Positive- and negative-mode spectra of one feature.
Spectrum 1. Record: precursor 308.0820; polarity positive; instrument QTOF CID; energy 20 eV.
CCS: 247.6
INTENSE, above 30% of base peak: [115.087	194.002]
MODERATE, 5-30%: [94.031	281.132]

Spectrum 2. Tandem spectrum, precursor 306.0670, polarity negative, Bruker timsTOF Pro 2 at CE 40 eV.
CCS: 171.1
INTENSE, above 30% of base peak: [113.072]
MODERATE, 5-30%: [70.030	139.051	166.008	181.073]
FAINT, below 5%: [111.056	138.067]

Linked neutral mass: 307.0747 from 308.0820 as [M+H]+; 307.0743 from 306.0670 as [M-H]-
Which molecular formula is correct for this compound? C12H13N5O3S
Major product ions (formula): from the [M+H]+ precursor, 194.002 C7H4N3O2S+, 115.087 C5H11N2O+
Which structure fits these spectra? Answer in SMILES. NC(=O)C1CCN(C(=O)Nc2nnc(-c3ccco3)s2)C1
